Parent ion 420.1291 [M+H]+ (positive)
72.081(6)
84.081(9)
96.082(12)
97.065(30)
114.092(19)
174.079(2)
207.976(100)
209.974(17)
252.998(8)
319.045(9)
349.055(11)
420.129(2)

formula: C20H26BrN3O2
smiles: O=C(Cc1c[nH]c2cccc(Br)c12)NCC1(N2CCCC2)CCOCC1
name: 2-(4-bromo-1H-indol-3-yl)-N-{[4-(pyrrolidin-1-yl)oxan-4-yl]methyl}acetamide
instrument: Bruker timsTOF Pro 2
collision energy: 40 eV
ccs: 183.4
